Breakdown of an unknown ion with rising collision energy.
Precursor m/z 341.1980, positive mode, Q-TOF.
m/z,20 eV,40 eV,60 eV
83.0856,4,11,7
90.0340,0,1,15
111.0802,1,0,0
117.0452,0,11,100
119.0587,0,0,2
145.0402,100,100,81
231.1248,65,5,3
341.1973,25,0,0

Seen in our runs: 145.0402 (C8H5N2O+) tops the low-energy scan, 117.0452 (C7H5N2+) tops the high-energy scan.
Adduct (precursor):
[M+H]+
What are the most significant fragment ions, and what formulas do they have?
231.1248 C12H15N4O+, 145.0402 C8H5N2O+, 117.0452 C7H5N2+, 90.0340 C6H4N+, 83.0856 C6H11+
Molecular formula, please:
C19H24N4O2
Best-matching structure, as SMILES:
C(=O)(c1ccc2[nH]cnc2c1)N1CCN(C(=O)C2CCCCC2)CC1
